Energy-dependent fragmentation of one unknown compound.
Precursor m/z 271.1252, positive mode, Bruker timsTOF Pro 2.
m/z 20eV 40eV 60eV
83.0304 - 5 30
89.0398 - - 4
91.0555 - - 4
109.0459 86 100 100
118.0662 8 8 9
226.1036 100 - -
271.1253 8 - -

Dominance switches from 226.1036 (C15H13FN+) to 109.0459 (C7H6F+) across the collision energy range.
{"adduct": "[M+H]+", "formula": "C16H15FN2O", "smiles": "c1(CN2c3ccccc3CC2C(N)=O)ccc(F)cc1"}
